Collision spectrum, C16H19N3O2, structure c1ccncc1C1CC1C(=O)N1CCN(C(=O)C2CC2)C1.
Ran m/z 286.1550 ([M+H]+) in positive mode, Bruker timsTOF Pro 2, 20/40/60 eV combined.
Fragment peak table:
**s, over 30%** 118.066 [C8H8N+] / 146.061 [C9H8NO+] / 218.130 [C12H16N3O+] / 286.155 [C16H20N3O2+] / 91.055 [C7H7+] / 117.057 [C8H7N+] / 141.103 [C7H13N2O+]
**m, 5 to 30%** 112.076 [C6H10NO+] / 189.103 [C11H13N2O+] / 123.092 [C7H11N2+] / 200.118 [C12H14N3+] / 69.033 [C4H5O+] / 128.050 [C9H6N+]
CCS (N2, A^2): 167.3
